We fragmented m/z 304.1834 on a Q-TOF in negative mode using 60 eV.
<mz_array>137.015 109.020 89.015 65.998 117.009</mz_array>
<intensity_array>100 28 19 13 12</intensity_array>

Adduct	[M-H]-
Formula	C17H24FN3O
Smiles	CC1CCN(C(=O)Nc2ccc(F)nc2)CC12CCCCC2
